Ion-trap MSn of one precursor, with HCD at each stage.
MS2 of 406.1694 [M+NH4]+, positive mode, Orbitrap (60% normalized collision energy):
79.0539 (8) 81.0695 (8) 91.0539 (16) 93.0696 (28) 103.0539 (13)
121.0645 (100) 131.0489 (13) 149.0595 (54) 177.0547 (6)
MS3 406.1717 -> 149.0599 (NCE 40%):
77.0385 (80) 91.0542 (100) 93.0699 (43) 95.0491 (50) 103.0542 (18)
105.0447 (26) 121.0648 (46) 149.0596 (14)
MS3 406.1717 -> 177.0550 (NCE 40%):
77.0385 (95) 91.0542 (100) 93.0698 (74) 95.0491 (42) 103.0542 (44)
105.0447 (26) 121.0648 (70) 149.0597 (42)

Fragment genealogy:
C17H28NO10+ -(C8H19NO8)-> C9H9O2+
C17H28NO10+ -(C7H19NO7)-> C10H9O3+
1. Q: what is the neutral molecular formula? C17H24O10
2. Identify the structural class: Lipids and lipid-like molecules > Prenol lipids > Terpene glycosides
3. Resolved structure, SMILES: C1C=C(CO)C2C(OC3OC(CO)C(O)C(O)C3O)OC=C(C(=O)OC)C12
4. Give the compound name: Geniposide
